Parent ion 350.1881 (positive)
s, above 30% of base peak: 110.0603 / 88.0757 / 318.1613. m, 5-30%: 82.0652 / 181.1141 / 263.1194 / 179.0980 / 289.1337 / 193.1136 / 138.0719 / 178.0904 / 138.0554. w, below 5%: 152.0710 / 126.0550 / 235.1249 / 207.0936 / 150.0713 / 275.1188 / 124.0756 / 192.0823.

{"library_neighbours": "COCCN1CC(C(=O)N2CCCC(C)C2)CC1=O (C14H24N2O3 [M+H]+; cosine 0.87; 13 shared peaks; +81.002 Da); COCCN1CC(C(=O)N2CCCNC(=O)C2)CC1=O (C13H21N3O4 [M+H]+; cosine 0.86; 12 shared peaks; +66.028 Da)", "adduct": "[M+H]+", "neutral_mass": "349.1802", "candidate_formulas": "C11H24FN9OS (-0.1 ppm), C19H28NO3P (+0.4 ppm), C18H24FN3O3 (+1.9 ppm); 39 CHNOPSFCl formulas within 10 ppm", "formula": "C18H24FN3O3", "fragments": "318.1613 C17H21FN3O2+, 181.1141 C10H14FN2+, 110.0603 C6H8NO+, 88.0757 C4H10NO+, 82.0652 C5H8N+", "smiles": "COCCN1CC(C(=O)N2CCN(c3ccc(F)cc3)CC2)CC1=O", "instrument": "Bruker timsTOF Pro 2", "collision_energy": "40 eV", "ccs": "187.4"}
